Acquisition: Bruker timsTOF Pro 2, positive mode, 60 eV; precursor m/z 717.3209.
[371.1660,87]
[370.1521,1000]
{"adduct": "[2M+Na]+", "formula": "C18H22FN3O3"}
